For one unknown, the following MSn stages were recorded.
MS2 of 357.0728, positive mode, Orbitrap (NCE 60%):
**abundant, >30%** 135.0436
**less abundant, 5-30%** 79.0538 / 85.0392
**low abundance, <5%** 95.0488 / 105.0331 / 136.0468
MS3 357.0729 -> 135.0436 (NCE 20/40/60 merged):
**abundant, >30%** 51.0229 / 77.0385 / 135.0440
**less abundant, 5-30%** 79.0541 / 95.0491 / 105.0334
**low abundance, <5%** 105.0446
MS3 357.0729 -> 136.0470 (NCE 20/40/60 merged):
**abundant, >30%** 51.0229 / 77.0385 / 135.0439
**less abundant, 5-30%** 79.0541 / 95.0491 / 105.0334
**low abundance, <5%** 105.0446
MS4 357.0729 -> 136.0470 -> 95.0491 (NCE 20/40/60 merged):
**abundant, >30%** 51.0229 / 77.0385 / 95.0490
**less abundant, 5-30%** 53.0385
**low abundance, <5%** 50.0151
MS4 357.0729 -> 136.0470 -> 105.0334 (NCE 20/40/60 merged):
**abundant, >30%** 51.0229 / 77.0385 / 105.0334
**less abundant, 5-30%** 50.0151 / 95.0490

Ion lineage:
C18H17N2O2S2+ -(C10H10N2S2)-> C8H7O2+
Identify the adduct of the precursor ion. [M+H]+
Formula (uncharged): C18H16N2O2S2
Report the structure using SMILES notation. c1nc(SCc2ccc3c(c2)OCO3)c2c3c(sc2n1)CCCC3
